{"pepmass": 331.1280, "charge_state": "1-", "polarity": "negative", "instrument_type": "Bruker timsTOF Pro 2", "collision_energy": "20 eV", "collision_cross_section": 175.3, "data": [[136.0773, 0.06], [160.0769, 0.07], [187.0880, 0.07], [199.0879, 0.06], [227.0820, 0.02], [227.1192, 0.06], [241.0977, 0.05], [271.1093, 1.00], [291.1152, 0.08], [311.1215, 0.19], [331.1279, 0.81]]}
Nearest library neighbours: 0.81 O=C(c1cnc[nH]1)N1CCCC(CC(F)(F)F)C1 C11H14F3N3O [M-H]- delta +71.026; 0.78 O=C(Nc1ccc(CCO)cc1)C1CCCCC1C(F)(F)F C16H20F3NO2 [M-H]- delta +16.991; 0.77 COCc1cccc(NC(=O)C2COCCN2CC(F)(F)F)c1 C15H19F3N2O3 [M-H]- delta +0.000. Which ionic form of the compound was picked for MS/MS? [M-H]-. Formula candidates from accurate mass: C8H19F3N8OS (-0.6 ppm), C15H19F3N2O3 (+1.5 ppm), C18H21FN2OS (-1.8 ppm), C11H26FN2O4PS (+5.4 ppm); 60 CHNOPSFCl formulas within 10 ppm. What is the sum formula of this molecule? C15H19F3N2O3. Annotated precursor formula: C15H18F3N2O3-. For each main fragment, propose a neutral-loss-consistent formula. 311.1215 C15H17F2N2O3-; 291.1152 C15H16FN2O3-; 271.1093 C15H15N2O3-; 187.0880 C11H11N2O-; 160.0769 C10H10NO-. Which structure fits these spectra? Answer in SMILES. CCc1ccc(O)c(NC(=O)C2COCCN2CC(F)(F)F)c1.
